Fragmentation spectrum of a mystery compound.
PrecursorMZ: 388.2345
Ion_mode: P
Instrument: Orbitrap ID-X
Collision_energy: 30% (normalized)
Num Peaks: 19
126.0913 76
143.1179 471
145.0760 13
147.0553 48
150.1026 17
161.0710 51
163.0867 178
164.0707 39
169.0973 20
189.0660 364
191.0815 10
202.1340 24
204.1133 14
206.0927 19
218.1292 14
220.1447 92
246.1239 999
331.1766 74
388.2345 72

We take [M+H]+, so the intact neutral weighs 388.2345 - 1.0073 = 387.2272 Da.
Of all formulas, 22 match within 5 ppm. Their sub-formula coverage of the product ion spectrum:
C11H31FN9O3P +0.2 ppm, 87%
C20H29N5O3 +0.5 ppm, 100%
C15H32F3N5OS -1.9 ppm, 77%
C17H33ClF3N3O +2.1 ppm, 78%
C15H30ClN9O +2.7 ppm, 93%
The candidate C20H29N5O3 wins on explained fragment intensity; error +0.5 ppm, RDBE 9.
Reading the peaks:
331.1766 C17H23N4O3+, loss of C3H7N
246.1239 C13H16N3O2+, loss of C7H14N2O
220.1447 C12H18N3O+, loss of C8H12N2O2
189.0660 C10H9N2O2+, loss of C10H21N3O
163.0867 C9H11N2O+, loss of C11H19N3O2
143.1179 C7H15N2O+, loss of C13H15N3O2
126.0913 C7H12NO+, loss of C13H18N4O2
Everything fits Cn1cncc1C1C(C(=O)N2CCCC(CC(N)=O)C2)CCC(=O)N1C1CC1, a C20H29N5O3 molecule.
Note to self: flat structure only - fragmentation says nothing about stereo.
